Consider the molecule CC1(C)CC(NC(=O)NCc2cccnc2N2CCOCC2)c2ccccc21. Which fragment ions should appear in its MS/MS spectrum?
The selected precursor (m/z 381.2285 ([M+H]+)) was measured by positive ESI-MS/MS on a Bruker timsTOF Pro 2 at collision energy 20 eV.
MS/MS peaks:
+++, above 30% of base peak | 165.103, 177.103, 220.108, 381.229
++, 5-30% | 145.102, 237.135
